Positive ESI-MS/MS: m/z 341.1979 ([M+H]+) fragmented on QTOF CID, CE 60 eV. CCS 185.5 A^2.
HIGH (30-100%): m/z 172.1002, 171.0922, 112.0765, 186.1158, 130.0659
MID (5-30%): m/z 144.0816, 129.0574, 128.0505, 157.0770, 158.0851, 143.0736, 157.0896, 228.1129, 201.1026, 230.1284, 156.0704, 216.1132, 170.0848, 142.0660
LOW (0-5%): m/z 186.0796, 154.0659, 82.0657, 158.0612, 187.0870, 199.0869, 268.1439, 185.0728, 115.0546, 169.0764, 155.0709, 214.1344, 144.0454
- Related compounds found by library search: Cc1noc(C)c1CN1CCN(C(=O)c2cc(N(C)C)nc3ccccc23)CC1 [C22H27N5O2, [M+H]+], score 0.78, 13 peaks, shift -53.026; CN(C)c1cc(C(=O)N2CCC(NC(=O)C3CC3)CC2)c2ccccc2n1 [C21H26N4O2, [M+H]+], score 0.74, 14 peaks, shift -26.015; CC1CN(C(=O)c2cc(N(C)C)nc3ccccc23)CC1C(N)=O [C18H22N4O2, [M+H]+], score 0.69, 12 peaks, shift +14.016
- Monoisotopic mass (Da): 340.1899
- Determine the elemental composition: C19H24N4O2
- Assigned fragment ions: 172.1002 C11H12N2+, 171.0922 C11H11N2+, 158.0851 C10H10N2+, 157.0770 C10H9N2+, 130.0659 C9H8N+, 129.0574 C9H7N+, 128.0505 C9H6N+, 112.0765 C6H10NO+
- Deduced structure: CN(C)c1cc(C(=O)N2CC3OCCN(C)C3C2)c2ccccc2n1
